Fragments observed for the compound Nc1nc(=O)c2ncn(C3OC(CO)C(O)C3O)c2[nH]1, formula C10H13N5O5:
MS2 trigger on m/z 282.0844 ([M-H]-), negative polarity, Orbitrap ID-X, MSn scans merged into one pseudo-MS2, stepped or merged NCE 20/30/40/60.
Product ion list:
Tall, above 30% of base peak:
66.010, 133.015, 150.042
Medium, 5-30%:
41.014, 65.998, 78.010, 107.036, 108.020, 126.031, 282.084
Short, below 5%:
41.998, 80.025, 90.010
